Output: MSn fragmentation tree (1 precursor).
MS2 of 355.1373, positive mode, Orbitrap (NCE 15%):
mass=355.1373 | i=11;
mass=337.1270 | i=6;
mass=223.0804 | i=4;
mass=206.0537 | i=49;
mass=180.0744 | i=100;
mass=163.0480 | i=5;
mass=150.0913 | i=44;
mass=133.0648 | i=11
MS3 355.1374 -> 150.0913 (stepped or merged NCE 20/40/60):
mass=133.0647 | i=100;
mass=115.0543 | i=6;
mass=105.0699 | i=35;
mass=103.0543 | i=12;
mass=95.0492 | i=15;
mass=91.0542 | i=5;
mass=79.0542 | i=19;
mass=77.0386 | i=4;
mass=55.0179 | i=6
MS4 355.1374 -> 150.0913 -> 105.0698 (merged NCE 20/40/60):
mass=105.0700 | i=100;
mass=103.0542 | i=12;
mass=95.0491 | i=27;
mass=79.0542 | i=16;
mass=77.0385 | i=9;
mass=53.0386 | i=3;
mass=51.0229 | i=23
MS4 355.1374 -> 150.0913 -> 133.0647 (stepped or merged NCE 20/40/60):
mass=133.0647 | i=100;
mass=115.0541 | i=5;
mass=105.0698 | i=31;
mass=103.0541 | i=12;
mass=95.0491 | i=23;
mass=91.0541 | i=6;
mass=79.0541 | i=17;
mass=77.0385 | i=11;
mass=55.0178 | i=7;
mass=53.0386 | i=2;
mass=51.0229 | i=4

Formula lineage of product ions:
C16H18F3N4O2+ -(C7H6F3N3O)-> C9H12NO+ -(CH3NO)-> C8H9+
C16H18F3N4O2+ -(C7H6F3N3O)-> C9H12NO+ -(H3N)-> C9H9O+
{"adduct": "[M+H]+", "formula": "C16H17F3N4O2", "smiles": "O=C(NCc1nccn1CC(F)(F)F)NC1c2ccccc2CC1O"}
